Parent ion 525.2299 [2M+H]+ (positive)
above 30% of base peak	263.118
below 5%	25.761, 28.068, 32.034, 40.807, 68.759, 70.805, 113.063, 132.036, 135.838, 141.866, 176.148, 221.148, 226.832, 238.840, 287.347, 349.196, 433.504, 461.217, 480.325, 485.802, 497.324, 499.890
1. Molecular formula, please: C17H14N2O
2. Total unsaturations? 12
3. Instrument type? Bruker timsTOF Pro 2
4. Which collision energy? stepped 20/40/60 eV
5. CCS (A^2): 218.0
